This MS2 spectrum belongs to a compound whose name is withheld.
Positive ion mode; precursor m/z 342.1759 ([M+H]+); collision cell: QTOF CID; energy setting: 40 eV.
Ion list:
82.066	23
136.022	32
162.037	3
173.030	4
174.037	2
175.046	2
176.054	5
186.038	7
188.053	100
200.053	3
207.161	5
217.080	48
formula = C18H23N5S
smiles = CC(C)Cn1ncnc1CN1CCCC1c1nc2ccccc2s1
name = 2-(1-{[1-(2-methylpropyl)-1H-1,2,4-triazol-5-yl]methyl}pyrrolidin-2-yl)-1,3-benzothiazole
